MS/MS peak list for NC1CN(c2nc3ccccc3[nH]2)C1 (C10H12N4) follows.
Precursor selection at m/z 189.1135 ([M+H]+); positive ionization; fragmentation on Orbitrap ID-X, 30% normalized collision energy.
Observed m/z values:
m/z=56.0494 | intensity=7
m/z=119.0603 | intensity=4
m/z=134.0712 | intensity=23
m/z=146.0711 | intensity=100
m/z=160.0868 | intensity=24
m/z=172.0869 | intensity=63
m/z=189.1134 | intensity=41
